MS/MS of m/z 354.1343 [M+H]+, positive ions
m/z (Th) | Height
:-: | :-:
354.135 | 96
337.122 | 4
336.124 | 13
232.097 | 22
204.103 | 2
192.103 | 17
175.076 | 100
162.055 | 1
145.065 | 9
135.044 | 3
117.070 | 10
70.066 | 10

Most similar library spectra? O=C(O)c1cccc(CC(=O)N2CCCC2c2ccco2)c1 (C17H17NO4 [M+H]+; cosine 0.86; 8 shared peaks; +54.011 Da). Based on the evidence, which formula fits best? C20H19NO5. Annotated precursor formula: C20H20NO5+. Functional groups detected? carboxylic acid; amide; benzene ring; pyrrolidine. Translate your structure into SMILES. O=C(O)c1cccc(CC(=O)N2CCCC2c2ccc3c(c2)OCO3)c1. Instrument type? Bruker timsTOF Pro 2. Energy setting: 20 eV. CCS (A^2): 183.1.
